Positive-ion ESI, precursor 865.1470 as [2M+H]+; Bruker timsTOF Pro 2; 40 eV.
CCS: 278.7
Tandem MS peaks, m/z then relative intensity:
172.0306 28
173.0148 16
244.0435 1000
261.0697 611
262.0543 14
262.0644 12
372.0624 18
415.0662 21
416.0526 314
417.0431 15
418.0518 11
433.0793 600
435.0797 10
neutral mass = 432.0711
precursor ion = C42H37Cl2F2N4O6S2+
formula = C21H18ClFN2O3S
rdbe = 13
groups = amide; alcohol; benzene ring; thiophene; aryl fluoride; aryl chloride
smiles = O=C(NC(CO)c1ccc(Cl)c(F)c1)c1ccc(CNC(=O)c2cccs2)cc1
